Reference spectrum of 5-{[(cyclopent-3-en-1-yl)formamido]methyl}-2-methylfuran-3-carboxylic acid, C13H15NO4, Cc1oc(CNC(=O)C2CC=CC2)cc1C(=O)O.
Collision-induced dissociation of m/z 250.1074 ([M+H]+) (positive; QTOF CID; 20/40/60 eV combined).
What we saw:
strong (>30%): 139.040 [C7H7O3+] 121.029 [C7H5O2+]
medium (5-30%): 93.034 [C6H5O+] 79.019 [C5H3O+]
weak (<5%): 124.076 [C7H10NO+] 112.076 [C6H10NO+] 95.050 [C6H7O+]
Collision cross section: 160.9
